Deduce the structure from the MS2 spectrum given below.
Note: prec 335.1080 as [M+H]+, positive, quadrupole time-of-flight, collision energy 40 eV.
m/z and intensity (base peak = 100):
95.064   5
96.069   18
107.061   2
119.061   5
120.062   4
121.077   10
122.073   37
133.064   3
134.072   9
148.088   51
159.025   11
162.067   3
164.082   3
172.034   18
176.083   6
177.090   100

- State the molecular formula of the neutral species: C16H16ClFN4O
- Predicted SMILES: Cc1cc(NCc2cc(-c3cnn(C)c3C)no2)c(Cl)cc1F
